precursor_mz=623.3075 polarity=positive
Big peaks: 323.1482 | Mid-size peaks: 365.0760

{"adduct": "[2M+Na]+", "formula": "C16H20N4O2", "fragments": "323.1482 C16H20N4NaO2+", "instrument": "Bruker timsTOF Pro 2", "collision_energy": "stepped 20/40/60 eV", "ccs": "247.7"}
